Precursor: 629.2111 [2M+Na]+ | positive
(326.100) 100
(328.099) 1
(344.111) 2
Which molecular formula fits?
C14H19F2NO2S
Write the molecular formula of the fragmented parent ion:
C28H38F4N2NaO4S2+
Double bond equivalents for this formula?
5
Which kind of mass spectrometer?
Bruker timsTOF Pro 2
Which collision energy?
40 eV
Collision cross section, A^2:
242.3
